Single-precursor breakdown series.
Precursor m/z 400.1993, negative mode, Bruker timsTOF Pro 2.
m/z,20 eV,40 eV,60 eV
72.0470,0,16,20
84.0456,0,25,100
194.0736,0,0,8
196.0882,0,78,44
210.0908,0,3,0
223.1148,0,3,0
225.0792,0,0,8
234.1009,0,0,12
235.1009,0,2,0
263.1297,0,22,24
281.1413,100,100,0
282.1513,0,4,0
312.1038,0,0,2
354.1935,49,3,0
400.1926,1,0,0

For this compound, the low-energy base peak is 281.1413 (C16H17N4O-) and the high-energy base peak is 84.0456 (C4H6NO-).
1. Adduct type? [M+HCOO]-
2. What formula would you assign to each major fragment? 354.1935 C19H24N5O2-, 281.1413 C16H17N4O-, 263.1297 C16H15N4-, 196.0882 C12H10N3-, 84.0456 C4H6NO-, 72.0470 C3H6NO-
3. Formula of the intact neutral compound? C19H25N5O2
4. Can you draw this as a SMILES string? CNC(=O)CC1(O)CCCN(c2nc(-c3ccncc3)nc(C)c2C)C1
5. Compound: 2-{1-[5,6-dimethyl-2-(pyridin-4-yl)pyrimidin-4-yl]-3-hydroxypiperidin-3-yl}-N-methylacetamide
